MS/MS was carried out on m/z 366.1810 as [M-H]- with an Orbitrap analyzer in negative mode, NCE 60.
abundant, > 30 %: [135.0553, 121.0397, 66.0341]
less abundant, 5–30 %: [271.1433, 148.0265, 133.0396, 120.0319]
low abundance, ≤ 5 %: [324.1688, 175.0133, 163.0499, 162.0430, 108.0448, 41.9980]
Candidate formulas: C21H28ClF2N (+1.2 ppm), C13H29N5O5S (-1.8 ppm), C11H23F2N9O3 (-2.5 ppm), C21H25N3O3 (-3.6 ppm), C17H21N9O (+3.7 ppm); 25 CHNOPSFCl formulas within 5 ppm. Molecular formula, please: C21H25N3O3. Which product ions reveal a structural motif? 41.9980 = cyanate. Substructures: amide; lactam; benzene ring. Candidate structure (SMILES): O=C(CC1(Cn2cccc2)CCCCC1)Nc1ccc2c(c1)OCC(=O)N2.
